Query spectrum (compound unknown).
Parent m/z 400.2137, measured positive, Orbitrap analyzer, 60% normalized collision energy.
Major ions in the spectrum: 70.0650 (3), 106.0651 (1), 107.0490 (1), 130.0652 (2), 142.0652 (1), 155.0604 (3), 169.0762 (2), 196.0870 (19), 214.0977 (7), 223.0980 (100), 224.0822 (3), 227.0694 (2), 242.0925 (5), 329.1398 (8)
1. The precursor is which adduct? [M+H]+
2. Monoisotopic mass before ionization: 399.2059
3. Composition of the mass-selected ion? C24H26N5O+
4. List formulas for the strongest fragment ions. 329.1398 C20H17N4O+, 223.0980 C13H11N4+
5. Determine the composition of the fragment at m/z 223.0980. C13H11N4+
6. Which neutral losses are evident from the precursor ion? C4H9N (pyrrolidine) to 329.1398
7. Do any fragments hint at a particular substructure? 70.0650 = pyrrolinium (proline/pyrrolidine immonium)
8. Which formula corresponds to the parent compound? C24H25N5O
9. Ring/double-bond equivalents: 15
10. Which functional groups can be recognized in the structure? tertiary amine; benzene ring; pyrrolidine; pyrazole; pyrimidine
11. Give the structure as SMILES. C(c1ccc(-n2c(C)nc3c(cnn3-c3ccc(C)cc3)c2=O)cc1)N1CCCC1
12. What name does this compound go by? 6-methyl-1-(4-methylphenyl)-5-[4-(1-pyrrolidinylmethyl)phenyl]-1,5-dihydro-4H-pyrazolo[3,4-d]pyrimidin-4-one
